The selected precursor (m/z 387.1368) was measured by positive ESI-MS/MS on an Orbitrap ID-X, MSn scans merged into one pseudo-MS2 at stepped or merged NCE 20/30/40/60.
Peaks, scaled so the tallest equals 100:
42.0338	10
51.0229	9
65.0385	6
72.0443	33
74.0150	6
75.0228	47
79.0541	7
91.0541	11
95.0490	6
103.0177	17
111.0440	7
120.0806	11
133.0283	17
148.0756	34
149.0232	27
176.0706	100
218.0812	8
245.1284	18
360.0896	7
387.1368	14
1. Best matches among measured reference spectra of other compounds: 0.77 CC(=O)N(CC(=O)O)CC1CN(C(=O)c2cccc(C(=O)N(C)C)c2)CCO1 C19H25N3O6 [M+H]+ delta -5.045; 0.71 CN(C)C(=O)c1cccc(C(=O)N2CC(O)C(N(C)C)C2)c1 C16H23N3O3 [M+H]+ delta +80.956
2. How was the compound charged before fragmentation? [M+H]+
3. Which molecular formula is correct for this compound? C20H22N2O4S
4. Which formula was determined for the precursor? C20H23N2O4S+
5. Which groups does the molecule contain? amide, sulfone, benzene ring
6. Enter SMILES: CN(C)C(=O)c1cccc(C(=O)NC2CC(S(=O)(=O)c3ccccc3)C2)c1
